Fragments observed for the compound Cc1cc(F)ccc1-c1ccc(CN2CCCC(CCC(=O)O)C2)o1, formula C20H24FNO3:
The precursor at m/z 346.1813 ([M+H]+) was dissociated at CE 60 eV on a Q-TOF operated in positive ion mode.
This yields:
DOMINANT [>30%]: 146.053 [C10H7F+]; 189.071 [C12H10FO+]. INTERMEDIATE [5-30%]: 137.040; 109.045 [C7H6F+]; 145.045 [C10H6F+]; 159.060 [C11H8F+]; 133.045 [C9H6F+]; 161.077 [C11H10F+].
CCS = 182.3
